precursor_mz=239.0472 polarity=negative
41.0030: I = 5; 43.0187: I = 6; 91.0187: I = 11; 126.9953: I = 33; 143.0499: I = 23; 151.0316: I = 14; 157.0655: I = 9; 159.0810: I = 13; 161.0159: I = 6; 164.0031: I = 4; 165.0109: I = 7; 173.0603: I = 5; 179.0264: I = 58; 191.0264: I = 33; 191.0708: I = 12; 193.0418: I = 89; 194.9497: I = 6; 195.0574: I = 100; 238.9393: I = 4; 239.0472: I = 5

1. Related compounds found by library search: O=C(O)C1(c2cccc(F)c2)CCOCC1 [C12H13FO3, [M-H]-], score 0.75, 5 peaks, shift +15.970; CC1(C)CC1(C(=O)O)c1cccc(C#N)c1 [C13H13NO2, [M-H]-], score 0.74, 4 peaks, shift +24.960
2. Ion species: [M-H]-
3. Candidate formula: C12H13ClO3
4. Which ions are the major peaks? 195.0574 C11H12ClO-, 193.0418 C11H10ClO-, 191.0264 C11H8ClO-, 179.0264 C10H8ClO-, 143.0499 C10H7O-
5. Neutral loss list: CO2 (carbon dioxide) to 195.0574; CH2O2 (formic acid (or H2O + CO)) to 193.0418
6. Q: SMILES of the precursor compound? O=C(O)C1(c2ccc(Cl)cc2)CCOCC1
7. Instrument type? Orbitrap ID-X, MSn scans merged into one pseudo-MS2
8. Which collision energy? stepped or merged NCE 15/20/40/60
